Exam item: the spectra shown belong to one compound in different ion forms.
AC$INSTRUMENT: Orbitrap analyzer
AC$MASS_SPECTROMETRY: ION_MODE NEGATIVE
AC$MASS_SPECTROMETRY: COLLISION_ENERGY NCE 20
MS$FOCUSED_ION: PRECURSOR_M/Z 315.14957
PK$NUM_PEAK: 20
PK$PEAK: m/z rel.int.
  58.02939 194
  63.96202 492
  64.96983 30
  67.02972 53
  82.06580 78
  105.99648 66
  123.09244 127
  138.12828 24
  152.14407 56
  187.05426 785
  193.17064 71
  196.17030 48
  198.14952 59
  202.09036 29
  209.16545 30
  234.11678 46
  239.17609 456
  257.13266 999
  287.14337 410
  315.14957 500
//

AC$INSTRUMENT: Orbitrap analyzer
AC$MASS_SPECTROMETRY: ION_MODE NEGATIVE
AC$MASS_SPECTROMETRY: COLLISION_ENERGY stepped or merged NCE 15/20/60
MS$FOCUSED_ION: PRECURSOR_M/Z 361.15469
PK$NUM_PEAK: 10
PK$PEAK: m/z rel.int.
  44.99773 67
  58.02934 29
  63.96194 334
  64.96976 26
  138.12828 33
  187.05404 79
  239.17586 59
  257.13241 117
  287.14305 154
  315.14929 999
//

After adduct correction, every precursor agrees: 316.1568 from 315.14957 as [M-H]-; 316.1565 from 361.15469 as [M+HCOO]-.
1. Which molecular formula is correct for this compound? C13H24N4O3S
2. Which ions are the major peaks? from the [M-H]- precursor, 152.14407 C10H18N-; 105.99648 C2H4NO2S-; 82.06580 C5H8N-; 67.02972 C3H3N2-; 63.96202 O2S-
3. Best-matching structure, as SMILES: CCC(CC)C1CC(NS(=O)(=O)c2cn(C)nn2)CCO1
